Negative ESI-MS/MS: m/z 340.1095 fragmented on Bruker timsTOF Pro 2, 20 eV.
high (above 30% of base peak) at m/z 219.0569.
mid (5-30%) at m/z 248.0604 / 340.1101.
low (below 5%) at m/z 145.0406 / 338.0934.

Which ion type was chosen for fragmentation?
[M-H]-
Calculate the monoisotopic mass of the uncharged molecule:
341.1164
What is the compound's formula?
C21H15N3O2
Precursor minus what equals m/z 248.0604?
C6H6N
SMILES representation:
O=C(Nc1ccccc1)c1cccc(Oc2cnc3ccccc3n2)c1
